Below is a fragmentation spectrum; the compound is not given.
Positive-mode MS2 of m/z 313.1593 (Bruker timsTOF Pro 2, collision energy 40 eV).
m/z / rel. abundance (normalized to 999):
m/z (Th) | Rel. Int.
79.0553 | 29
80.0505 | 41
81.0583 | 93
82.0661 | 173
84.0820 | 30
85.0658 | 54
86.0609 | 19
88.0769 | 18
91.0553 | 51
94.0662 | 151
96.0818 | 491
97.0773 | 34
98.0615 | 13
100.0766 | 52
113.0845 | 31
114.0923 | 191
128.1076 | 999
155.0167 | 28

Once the [M+H]+ adduct is accounted for, M = 313.1593 - 1.0073 = 312.1520 Da.
Filtering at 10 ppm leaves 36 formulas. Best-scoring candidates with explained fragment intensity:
C13H18F2N6O +3.2 ppm, 98%
C15H24N2O3S +4.0 ppm, 99%
C9H25N6O2PS +7.3 ppm, 97%
C12H20N6O4 -8.3 ppm, 98%
The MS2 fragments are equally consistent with C15H24N2O3S and with C12H20N6O4; C15H24N2O3S is the formula (+4.0 ppm, RDBE 5).
Fragment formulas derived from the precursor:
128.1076 C7H14NO+, loss of C8H11NO2S
114.0923 C6H12NO+, loss of C9H13NO2S
96.0818 C6H10N+, loss of C9H15NO3S
94.0662 C6H8N+, loss of C9H17NO3S
85.0658 C5H9O+, loss of C10H16N2O2S
82.0661 C5H8N+, loss of C10H17NO3S
81.0583 C5H7N+, loss of C10H18NO3S
We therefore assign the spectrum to COC1CC(CN(C)S(=O)(=O)c2cccc(C)c2)N(C)C1, a compound of formula C15H24N2O3S.
